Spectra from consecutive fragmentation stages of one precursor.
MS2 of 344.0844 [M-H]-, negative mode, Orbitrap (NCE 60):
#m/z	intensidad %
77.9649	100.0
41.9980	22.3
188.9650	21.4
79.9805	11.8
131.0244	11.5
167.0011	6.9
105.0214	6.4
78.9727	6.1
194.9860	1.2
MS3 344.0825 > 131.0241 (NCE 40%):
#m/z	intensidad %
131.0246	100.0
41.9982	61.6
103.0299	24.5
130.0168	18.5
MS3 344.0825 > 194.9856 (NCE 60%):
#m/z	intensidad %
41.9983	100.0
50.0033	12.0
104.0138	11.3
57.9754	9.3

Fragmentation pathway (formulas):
C14H19ClN3O3S- -(C7H16ClNO2S)-> C7H3N2O-
- Candidate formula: C14H20ClN3O3S
- Likely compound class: Benzenoids > Benzene and substituted derivatives > Benzenesulfonamides
- SMILES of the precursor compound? CC1CCCC(C)N1NC(=O)c1ccc(Cl)c(S(N)(=O)=O)c1
- Identified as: clopamide
